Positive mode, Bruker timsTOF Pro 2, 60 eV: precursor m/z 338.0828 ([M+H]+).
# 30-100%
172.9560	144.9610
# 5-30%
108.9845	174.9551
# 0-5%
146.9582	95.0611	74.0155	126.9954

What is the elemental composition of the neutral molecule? C16H17Cl2N3O. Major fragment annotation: 172.9560 C7H3Cl2O+; 144.9610 C6H3Cl2+; 108.9845 C6H2Cl+. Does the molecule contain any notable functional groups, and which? amide; benzene ring; piperidine; pyrazole; aryl chloride. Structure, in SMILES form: Cn1cc(C2CCN(C(=O)c3c(Cl)cccc3Cl)CC2)cn1.
